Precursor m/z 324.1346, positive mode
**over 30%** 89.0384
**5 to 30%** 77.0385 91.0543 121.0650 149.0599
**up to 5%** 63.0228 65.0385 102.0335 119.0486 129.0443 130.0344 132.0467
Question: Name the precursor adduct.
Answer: [M+H]+
Question: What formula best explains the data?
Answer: C18H17N3O3
Question: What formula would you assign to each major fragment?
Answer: 149.0599 C9H9O2+, 121.0650 C8H9O+, 119.0486 C8H7O+, 91.0543 C7H7+, 89.0384 C7H5+, 77.0385 C6H5+
Question: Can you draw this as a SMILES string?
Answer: COCc1cccc(C(=O)NCc2nc3ccccc3c(=O)[nH]2)c1
Question: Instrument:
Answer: Bruker timsTOF Pro 2
Question: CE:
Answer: 60 eV
Question: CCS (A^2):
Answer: 181.1
